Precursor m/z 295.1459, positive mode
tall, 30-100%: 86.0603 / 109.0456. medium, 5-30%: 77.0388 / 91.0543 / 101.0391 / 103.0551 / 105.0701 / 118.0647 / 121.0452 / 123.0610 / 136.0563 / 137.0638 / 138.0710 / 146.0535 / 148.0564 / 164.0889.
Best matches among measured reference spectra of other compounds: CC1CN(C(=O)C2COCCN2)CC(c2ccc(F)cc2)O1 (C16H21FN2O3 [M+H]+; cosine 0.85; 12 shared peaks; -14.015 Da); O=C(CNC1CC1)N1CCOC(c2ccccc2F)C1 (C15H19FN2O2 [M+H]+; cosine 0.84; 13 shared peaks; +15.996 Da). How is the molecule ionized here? [M+H]+. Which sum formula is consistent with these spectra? C15H19FN2O3. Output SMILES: O=C(C1CNCCO1)N1CCOC(c2ccccc2F)C1. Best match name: 2-(2-fluorophenyl)-4-(morpholine-2-carbonyl)morpholine. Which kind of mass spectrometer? Bruker timsTOF Pro 2. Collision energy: 60 eV. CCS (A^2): 170.6.
